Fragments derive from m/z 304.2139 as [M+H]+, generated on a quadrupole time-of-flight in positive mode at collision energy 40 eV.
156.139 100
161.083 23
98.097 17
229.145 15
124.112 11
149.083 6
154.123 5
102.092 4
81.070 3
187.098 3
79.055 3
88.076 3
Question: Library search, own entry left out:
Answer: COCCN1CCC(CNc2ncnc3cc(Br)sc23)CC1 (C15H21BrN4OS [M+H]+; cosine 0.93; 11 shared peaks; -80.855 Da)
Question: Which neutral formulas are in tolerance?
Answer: C16H25N5O (+2.4 ppm), C14H30N3O2P (-3.1 ppm), C16H33NS2 (+3.9 ppm), C11H25F4N5 (+6.6 ppm); 8 CHNOPSFCl formulas within 10 ppm
Question: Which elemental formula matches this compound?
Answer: C16H25N5O
Question: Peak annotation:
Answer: 229.145 C13H17N4+; 161.083 C8H9N4+; 156.139 C9H18NO+; 124.112 C8H14N+; 98.097 C6H12N+
Question: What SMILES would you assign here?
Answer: COCCN1CCC(CNc2nnc(C)c(C)c2C#N)CC1
